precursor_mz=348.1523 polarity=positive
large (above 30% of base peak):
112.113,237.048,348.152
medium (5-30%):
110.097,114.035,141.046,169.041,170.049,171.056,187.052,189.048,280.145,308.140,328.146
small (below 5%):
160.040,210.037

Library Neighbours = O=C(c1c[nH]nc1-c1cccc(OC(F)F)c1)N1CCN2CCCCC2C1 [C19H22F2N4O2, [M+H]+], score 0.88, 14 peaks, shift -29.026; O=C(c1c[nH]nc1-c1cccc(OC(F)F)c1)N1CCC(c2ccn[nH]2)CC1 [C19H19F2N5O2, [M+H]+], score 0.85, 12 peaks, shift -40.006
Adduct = [M+H]+
Formula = C18H19F2N3O2
Smiles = C1CCC2(CC2)CN1C(=O)c1c[nH]nc1-c1cccc(OC(F)F)c1
Instrument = Bruker timsTOF Pro 2
Collision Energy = 20/40/60 eV combined
Ccs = 176.5
